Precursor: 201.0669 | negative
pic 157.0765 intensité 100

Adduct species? [M-H]-. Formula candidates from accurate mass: C11H10N2O2 (-0.3 ppm), C8H14ClF3 (+2.8 ppm), C6H11ClN6 (+4.0 ppm), C6H13F3N2S (-4.8 ppm). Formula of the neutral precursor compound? C11H10N2O2. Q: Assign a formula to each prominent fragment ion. 157.0765 C10H9N2-. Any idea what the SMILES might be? Cc1nnc2ccc(C(=O)O)cc2c1C. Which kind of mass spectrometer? Orbitrap ID-X. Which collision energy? 60% (normalized).
